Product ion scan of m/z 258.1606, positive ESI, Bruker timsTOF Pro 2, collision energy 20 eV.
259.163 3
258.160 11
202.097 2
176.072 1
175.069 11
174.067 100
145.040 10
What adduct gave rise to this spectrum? [M+H]+
Formula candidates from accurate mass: C7H21ClFN7 (+0.9 ppm), C15H19N3O (+2.0 ppm), C14H24ClNO (-5.1 ppm), C9H21F2N3O3 (-6.9 ppm), C8H16FN9 (+8.0 ppm); 8 CHNOPSFCl formulas within 10 ppm
What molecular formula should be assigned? C15H19N3O
Can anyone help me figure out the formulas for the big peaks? 174.067 C9H8N3O+; 145.040 C8H5N2O+
Does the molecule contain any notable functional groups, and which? amide, benzene ring, imidazole
Canonical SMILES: c1ccc2[nH]c(C(=O)N3CC(C)(C)C3(C)C)nc2c1
